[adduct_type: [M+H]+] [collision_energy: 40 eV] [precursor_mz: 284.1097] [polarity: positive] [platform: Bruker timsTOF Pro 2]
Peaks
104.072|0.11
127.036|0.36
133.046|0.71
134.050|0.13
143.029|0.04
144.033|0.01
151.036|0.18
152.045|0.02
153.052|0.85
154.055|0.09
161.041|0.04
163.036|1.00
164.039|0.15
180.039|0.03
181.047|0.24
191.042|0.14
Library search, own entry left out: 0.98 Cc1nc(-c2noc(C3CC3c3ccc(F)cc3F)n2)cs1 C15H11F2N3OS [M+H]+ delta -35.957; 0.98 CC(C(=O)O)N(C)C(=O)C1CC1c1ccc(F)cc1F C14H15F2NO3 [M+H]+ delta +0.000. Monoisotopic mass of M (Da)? 283.1020. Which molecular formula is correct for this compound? C14H15F2NO3. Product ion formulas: 181.047 C10H7F2O+, 163.036 C10H5F2+, 153.052 C9H7F2+, 151.036 C9H5F2+, 127.036 C7H5F2+. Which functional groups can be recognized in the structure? carboxylic acid, amide, benzene ring, aryl fluoride. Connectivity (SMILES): CCN(CC(=O)O)C(=O)C1CC1c1ccc(F)c(F)c1. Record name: 2-{1-[2-(3,4-difluorophenyl)cyclopropyl]-N-ethylformamido}acetic acid.
